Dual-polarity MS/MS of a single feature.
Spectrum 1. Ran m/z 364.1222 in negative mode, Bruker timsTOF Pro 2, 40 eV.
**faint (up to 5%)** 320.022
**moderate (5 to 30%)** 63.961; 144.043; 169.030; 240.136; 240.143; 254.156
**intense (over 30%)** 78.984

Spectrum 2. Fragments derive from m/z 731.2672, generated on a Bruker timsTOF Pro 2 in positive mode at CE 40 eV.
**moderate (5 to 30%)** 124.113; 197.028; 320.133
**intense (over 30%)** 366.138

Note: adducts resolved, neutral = 365.1295 from 364.1222 as [M-H]-; 365.1300 from 731.2672 as [2M+H]+.
Proposed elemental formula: C18H23NO5S. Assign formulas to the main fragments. from the [2M+H]+ precursor, 366.138 C18H24NO5S+; 320.133 C17H22NO3S+; 197.028 C9H9O3S+; 124.113 C8H14N+. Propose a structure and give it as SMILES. CS(=O)(=O)Cc1ccc(C(=O)N2C(C(=O)O)CC3CCCCC32)cc1.
